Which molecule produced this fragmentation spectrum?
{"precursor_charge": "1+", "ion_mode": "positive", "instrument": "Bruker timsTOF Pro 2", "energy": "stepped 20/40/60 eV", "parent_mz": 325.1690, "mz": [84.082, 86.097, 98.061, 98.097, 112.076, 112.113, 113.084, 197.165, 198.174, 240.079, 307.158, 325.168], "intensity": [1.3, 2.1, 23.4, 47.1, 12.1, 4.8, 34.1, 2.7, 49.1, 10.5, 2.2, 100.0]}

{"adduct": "[M+H]+", "formula": "C17H25ClN2O2", "smiles": "CC(C)(Oc1ccc(Cl)cc1)C(=O)NCCN1CCCCC1"}
